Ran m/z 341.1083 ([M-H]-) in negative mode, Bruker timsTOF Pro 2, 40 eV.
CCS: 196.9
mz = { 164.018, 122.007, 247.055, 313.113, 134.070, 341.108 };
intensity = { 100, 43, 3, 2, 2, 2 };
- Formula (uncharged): C17H18N4O2S
- Write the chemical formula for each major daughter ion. 247.055 C12H11N2O2S-, 164.018 C8H6NOS-, 122.007 C6H4NS-
- What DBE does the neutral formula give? 11
- Top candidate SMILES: Cc1cn2c(n1)CCC(NC(=O)c1ccc3c(c1)NC(=O)CS3)C2
